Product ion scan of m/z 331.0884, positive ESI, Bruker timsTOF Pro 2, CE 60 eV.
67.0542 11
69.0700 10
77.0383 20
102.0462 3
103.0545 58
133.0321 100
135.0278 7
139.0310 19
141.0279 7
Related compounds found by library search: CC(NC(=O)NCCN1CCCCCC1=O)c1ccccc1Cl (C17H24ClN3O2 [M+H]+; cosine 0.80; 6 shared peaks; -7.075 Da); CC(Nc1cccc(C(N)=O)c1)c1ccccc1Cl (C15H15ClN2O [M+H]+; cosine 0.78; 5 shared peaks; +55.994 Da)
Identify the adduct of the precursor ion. [M+H]+
Monoisotopic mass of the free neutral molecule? 330.0805
Which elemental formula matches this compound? C14H19ClN2O3S
Major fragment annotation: 133.0321 C5H9O2S+; 103.0545 C8H7+; 77.0383 C6H5+
Calc. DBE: 6
Enter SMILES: O=C(NCCc1cccc(Cl)c1)NCC1CCS(=O)(=O)C1
Give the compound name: 1-[2-(3-chlorophenyl)ethyl]-3-[(1,1-dioxo-1lambda6-thiolan-3-yl)methyl]urea
